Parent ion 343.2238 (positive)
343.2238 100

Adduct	[M+H]+
Candidate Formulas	C18H34N2S2 (+0.5 ppm), C18H26N6O (-0.8 ppm), C10H30N8O3S (+1.1 ppm), C17H30N2O5 (+3.1 ppm); 12 CHNOPSFCl formulas within 5 ppm
Formula	C18H26N6O
Instrument	Orbitrap ID-X
Collision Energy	NCE 20%
